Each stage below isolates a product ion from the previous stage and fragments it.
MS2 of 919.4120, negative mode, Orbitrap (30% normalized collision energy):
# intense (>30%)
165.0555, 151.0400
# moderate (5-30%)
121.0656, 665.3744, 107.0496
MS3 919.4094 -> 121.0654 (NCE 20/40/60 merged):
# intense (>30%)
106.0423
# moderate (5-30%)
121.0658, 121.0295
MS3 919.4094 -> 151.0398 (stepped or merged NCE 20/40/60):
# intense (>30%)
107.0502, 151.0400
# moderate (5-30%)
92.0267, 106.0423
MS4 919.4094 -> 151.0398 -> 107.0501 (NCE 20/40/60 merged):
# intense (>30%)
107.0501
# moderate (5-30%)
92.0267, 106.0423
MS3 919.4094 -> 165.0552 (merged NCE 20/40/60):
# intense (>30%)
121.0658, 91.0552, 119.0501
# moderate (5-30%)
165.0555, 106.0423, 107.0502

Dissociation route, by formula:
C50H63O16- -(C42H54O15)-> C8H9O-
C50H63O16- -(C41H54O13)-> C9H9O3-
adduct	[M-H]-
formula	C50H64O16
smiles	COc1cccc(C)c1C(=O)OC1CC(OC2C(O)CC(OC3CCCC4C3C=CC3CCCCC=CC5C=C(C(=O)O)C(C)CC56OC(=O)C(=C6O)OC(=O)C34C)OC2C)OC(C)C1O
name	Deschlorothricin
